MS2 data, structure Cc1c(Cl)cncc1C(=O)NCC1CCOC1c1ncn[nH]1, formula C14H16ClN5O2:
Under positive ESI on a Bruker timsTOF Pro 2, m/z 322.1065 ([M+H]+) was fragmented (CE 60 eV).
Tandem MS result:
72.9845:9 78.0345:7 82.0403:4 83.0492:4 90.0345:19 91.0422:16 95.0611:4 96.0202:2 96.0558:2 99.0002:40 107.0483:3 120.0563:3 122.0719:18 126.0111:100 134.0717:3 152.0821:3 154.0060:16
CCS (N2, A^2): 173.9
